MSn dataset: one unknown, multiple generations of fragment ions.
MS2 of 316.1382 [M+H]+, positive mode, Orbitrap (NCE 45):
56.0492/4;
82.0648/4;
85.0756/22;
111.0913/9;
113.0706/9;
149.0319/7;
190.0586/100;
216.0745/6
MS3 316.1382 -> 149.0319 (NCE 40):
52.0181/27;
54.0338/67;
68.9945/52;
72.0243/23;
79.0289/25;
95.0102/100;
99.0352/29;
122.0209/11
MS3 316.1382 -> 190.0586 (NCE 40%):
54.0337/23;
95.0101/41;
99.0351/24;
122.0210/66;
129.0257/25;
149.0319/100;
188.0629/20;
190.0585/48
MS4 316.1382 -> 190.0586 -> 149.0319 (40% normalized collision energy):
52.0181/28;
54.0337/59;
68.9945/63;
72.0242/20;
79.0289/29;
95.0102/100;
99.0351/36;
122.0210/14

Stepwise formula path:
C13H17F3N5O+ -(C8H13N3O)-> C5H4F3N2+
C13H17F3N5O+ -(C6H10N2O)-> C7H7F3N3+ -(C2H3N)-> C5H4F3N2+
Which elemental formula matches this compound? C13H16F3N5O. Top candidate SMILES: c1(C(F)(F)F)cc(N2CC(N3CCNC(=O)C3)C2)nc(C)n1.
